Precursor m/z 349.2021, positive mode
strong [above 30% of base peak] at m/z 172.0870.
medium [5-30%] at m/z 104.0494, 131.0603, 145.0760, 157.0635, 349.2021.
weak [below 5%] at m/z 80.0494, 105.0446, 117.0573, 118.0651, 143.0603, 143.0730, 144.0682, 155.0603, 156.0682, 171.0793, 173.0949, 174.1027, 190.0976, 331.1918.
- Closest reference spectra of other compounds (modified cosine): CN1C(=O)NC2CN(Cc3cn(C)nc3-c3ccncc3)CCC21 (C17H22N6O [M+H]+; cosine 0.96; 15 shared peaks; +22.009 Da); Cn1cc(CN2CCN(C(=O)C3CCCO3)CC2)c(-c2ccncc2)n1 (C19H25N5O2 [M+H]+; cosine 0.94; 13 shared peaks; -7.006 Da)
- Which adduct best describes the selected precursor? [M+H]+
- Formula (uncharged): C21H24N4O
- NEUTRAL_LOSSES: H2O (water) to 331.1918
- Enter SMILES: OC1(CNCc2cn(C)nc2-c2ccncc2)CCCc2ccccc21
- Which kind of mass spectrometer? Orbitrap ID-X
- Which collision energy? stepped or merged NCE 20/30/60
